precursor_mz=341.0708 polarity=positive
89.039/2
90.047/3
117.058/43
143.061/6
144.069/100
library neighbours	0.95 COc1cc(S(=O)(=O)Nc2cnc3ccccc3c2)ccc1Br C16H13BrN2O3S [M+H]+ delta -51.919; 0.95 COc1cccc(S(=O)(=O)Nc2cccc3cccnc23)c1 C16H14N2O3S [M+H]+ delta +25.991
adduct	[M+H]+
neutral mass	340.0630
formula	C16H12N4O3S
fragments	144.069 C9H8N2+, 143.061 C9H7N2+
name	3-methyl-N-(quinolin-8-yl)-[1,2]oxazolo[5,4-b]pyridine-5-sulfonamide
smiles	Cc1noc2ncc(S(=O)(=O)Nc3cccc4cccnc34)cc12
instrument	Bruker timsTOF Pro 2
collision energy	60 eV
ccs	175.9
